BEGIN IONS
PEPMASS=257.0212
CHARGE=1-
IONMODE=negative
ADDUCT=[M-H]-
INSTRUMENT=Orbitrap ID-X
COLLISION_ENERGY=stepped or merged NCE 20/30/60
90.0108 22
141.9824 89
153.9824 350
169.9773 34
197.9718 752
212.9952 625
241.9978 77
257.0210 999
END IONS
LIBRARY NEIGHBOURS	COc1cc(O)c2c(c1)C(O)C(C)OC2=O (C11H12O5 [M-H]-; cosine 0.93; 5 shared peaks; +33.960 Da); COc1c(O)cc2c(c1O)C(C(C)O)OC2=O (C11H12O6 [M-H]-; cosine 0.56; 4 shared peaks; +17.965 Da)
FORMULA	C11H11ClO5
NEUTRAL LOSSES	CH3 (a methyl radical) to 241.9978
GROUPS	lactone; phenol; alcohol; methoxy; benzene ring; aryl chloride
NAME	4-hydroxy-6-methoxy-7-chloromellein
SMILES	c1(OC)cc2c(c(O)c1Cl)C(=O)OC(C)C2O
